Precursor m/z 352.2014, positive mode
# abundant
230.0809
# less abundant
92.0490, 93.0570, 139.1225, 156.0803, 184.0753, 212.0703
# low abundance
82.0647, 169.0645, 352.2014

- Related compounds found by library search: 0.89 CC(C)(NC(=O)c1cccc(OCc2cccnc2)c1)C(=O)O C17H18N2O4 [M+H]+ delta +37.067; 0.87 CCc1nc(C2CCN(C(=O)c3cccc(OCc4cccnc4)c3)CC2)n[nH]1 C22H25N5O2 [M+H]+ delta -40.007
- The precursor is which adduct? [M+H]+
- Formulas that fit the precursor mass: C11H23F2N9O2 (-0.4 ppm), C16H26ClN7 (+0.9 ppm), C21H25N3O2 (-1.6 ppm), C14H22FN9O (+2.8 ppm), C15H31Cl2N5 (-4.4 ppm); 16 CHNOPSFCl formulas within 5 ppm
- Which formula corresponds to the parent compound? C21H25N3O2
- Report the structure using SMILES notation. O=C(c1cccc(OCc2cccnc2)c1)N1CCC2CNCC2CC1
- Which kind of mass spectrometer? Orbitrap ID-X
- CE: NCE 45
